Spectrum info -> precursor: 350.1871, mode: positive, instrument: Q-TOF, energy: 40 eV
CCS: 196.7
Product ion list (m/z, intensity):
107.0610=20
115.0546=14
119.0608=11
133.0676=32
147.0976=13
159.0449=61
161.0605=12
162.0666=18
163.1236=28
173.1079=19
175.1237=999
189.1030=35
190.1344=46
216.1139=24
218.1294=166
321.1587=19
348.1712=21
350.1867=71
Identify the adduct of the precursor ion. [M+H]+. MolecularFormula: C21H23N3O2. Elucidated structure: C(NC(=O)C1=Cc2ccccc2OC1)c1ccc(N2CCCCC2)nc1. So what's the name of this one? N-{[6-(piperidin-1-yl)pyridin-3-yl]methyl}-2H-chromene-3-carboxamide.
